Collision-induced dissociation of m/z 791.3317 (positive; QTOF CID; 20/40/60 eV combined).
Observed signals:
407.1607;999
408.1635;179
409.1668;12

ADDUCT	[2M+Na]+
FORMULA	C19H21FN6O2
